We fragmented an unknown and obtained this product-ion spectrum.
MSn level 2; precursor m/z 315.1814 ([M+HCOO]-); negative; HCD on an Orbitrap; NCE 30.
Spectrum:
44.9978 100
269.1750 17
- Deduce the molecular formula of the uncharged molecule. C15H26O4
- SMILES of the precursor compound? C12(C)CCCC(C)(C)C1C(O)C=C(CO)C2(O)CO
- Give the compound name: 12-Hydroxy-6-epi-albrassitriol
